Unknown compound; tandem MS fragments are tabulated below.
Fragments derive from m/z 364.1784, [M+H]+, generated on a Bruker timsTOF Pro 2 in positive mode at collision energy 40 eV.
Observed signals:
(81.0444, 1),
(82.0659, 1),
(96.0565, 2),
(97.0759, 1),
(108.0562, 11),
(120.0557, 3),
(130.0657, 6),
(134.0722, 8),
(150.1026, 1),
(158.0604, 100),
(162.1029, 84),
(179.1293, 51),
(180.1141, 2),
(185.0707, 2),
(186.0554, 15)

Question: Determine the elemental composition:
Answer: C20H21N5O2
Question: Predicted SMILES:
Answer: O=C(Cc1cc2ccccc2[nH]c1=O)NC1CCCN(c2cccnn2)C1
